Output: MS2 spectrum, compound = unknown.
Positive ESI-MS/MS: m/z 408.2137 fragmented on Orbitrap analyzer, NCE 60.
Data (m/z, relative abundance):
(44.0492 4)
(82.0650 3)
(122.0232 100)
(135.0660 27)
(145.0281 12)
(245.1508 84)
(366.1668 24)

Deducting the [M+H]+ adduct from the precursor gives 408.2137 - 1.0073 = 407.2064 Da.
44 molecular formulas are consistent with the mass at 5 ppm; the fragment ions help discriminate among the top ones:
C18H29ClF3N5 +0.2 ppm, 100%
C21H25N7O2 -1.3 ppm, 100%
C18H26FN7O3 -4.2 ppm, 91%
Tied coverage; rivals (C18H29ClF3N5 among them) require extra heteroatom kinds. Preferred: C21H25N7O2, -1.3 ppm, RDBE 13.
Peak-by-peak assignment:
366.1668 C18H20N7O2+, loss of propene (C3H6)
245.1508 C12H17N6+, loss of C9H9NO2
145.0281 C9H5O2+, loss of C12H21N7
135.0660 C6H7N4+, loss of C15H19N3O2
122.0232 C6H4NO2+, loss of C15H22N6
82.0650 C5H8N+, loss of C16H18N6O2
44.0492 C2H6N+, loss of C19H20N6O2
Possible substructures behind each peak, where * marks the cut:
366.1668 *Oc1ccc(C(=O)N2CC3CN(c4ccc5nnc(C)n5n4)CC3C2)cn1
245.1508 *N1CC2CN(c3ccc4nnc(C)n4n3)CC2C1
135.0660 *c1ccc2nnc(C)n2n1
122.0232 *Oc1ccc(C(*)=O)cn1
Confirmed: Cc1nnc2ccc(N3CC4CN(C(=O)c5ccc(OC(C)C)nc5)CC4C3)nn12 (C21H25N7O2).
